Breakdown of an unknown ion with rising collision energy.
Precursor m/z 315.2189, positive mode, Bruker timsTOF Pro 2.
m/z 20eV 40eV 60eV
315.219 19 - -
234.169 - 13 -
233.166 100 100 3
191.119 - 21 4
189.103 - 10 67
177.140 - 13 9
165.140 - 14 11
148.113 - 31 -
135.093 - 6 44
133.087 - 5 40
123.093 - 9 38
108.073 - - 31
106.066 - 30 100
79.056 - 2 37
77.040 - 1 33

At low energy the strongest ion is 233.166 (C14H21N2O+), but at high energy 106.066 (C7H8N+) outgrows it.
Selected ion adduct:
[M+H]+
Main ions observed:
233.166 C14H21N2O+, 191.119 C11H15N2O+, 189.103 C11H13N2O+, 177.140 C11H17N2+, 165.140 C10H17N2+, 148.113 C10H14N+, 135.093 C8H11N2+, 123.093 C7H11N2+
Top-ranked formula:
C18H26N4O
Structure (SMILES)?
Cc1nccn1CCCC(=O)Nc1cccc(N(C)C(C)C)c1
